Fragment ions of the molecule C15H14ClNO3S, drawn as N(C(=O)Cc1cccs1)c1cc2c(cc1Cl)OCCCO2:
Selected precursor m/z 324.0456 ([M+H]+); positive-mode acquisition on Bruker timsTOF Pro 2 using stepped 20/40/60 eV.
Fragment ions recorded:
<pre>
  mz=97.011 intensity=100 assignment=C5H5S+
  mz=324.046 intensity=89 assignment=C15H15ClNO3S+
  mz=99.027 intensity=56 assignment=C5H7S+
  mz=200.048 intensity=34 assignment=C9H11ClNO2+
  mz=165.079 intensity=24 assignment=C9H11NO2+
  mz=198.032 intensity=19 assignment=C9H9ClNO2+
  mz=109.053 intensity=12
  mz=170.001 intensity=11 assignment=C7H5ClNO2+
  mz=65.039 intensity=6
  mz=164.071 intensity=5 assignment=C9H10NO2+
  mz=136.076 intensity=4 assignment=C8H10NO+
  mz=136.040 intensity=4 assignment=C7H6NO2+
</pre>
CCS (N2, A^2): 171.8
